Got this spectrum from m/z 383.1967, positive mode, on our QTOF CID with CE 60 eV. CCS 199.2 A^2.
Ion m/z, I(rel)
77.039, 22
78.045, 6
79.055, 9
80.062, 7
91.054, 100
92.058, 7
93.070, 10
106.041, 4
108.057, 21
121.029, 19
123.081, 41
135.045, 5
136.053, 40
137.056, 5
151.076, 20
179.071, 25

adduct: [M+H]+
formula: C22H26N2O4
precursor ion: C22H27N2O4+
fragments: 136.053 C8H8O2+; 123.081 C8H11O+; 91.054 C7H7+
smiles: COc1cc(C(=O)N2CCC(C(=O)Nc3ccccc3)CC2)cc(OC)c1C
